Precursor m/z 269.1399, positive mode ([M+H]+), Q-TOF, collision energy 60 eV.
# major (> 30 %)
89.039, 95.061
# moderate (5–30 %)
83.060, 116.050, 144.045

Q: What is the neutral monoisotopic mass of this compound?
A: 268.1324
Q: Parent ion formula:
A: C15H17N4O+
Q: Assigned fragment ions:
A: 144.045 C9H6NO+, 116.050 C8H6N+, 95.061 C5H7N2+, 83.060 C4H7N2+
Q: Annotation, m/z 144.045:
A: C9H6NO+
Q: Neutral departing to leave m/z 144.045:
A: C6H11N3
Q: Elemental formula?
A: C15H16N4O
Q: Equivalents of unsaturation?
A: 10
Q: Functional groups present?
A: amide, benzene ring, indole, imidazole
Q: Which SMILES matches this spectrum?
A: c1(CN(C)C(=O)c2cc3ccccc3[nH]2)nccn1C
Q: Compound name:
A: N-methyl-N-[(1-methyl-1H-imidazol-2-yl)methyl]-1H-indole-2-carboxamide
